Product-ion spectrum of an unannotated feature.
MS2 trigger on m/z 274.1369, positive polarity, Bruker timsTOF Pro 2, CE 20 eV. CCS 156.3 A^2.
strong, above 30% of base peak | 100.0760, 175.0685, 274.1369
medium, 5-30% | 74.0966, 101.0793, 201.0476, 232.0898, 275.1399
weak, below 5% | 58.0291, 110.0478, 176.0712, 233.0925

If [M+H]+ is correct, the neutral compound is 274.1369 - 1.0073 = 273.1296 Da.
Only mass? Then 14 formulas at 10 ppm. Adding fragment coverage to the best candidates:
C14H21ClFNO +0.2 ppm, 83%
C13H21FNO2P +0.8 ppm, 86%
C9H18F3N3O3 -1.5 ppm, 83%
C12H17F2N3O2 +2.7 ppm, 86%
C15H16FN3O +6.9 ppm, 86%
Tied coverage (C12H17F2N3O2 / C15H16FN3O). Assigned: C12H17F2N3O2 | +2.7 ppm | RDBE 5
Product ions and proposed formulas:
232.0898 C9H12F2N3O2+, loss of propene (C3H6)
201.0476 C8H7F2N2O2+, loss of C4H11N
175.0685 C7H9F2N2O+, loss of C5H9NO
100.0760 C5H10NO+, loss of C7H8F2N2O
74.0966 C4H12N+, loss of C8H6F2N2O2
Cleavage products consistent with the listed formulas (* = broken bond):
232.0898 *N(C)C(=O)Nc1cccnc1OCC(F)F
201.0476 *C(=O)Nc1cccnc1OCC(F)F
175.0685 *Nc1cccnc1OCC(F)F
100.0760 *C(=O)N(C)C(C)C
Answer: C12H17F2N3O2, CC(C)N(C)C(=O)Nc1cccnc1OCC(F)F
